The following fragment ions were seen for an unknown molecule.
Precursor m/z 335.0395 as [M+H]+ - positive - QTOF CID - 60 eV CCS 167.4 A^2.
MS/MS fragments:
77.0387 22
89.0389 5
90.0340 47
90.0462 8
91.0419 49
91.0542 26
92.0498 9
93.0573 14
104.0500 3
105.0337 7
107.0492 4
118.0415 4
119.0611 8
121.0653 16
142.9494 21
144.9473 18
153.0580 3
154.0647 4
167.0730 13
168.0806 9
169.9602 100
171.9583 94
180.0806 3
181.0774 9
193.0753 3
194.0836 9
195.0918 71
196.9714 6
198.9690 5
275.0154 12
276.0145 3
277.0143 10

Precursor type [M+H]+; M(neutral) = 335.0395 - 1.0073 = 334.0322 Da.
Elemental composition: C15H15BrN2O2, +1.6 ppm, RDBE 9.
Sub-formulas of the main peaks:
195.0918 C13H11N2+, loss of C2H5BrO2
169.9602 C6H5BrN+, loss of C9H11NO2
121.0653 C8H9O+, loss of C7H7BrN2O
91.0542 C7H7+, loss of C8H9BrN2O2; benzyl/tropylium
91.0419 C6H5N+, loss of C9H11BrNO2
90.0340 C6H4N+, loss of C9H12BrNO2
77.0387 C6H5+, loss of C9H11BrN2O2; phenyl
The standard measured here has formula C15H15BrN2O2 and structure COC(C(=O)Nc1ncc(C)cc1Br)c1ccccc1.
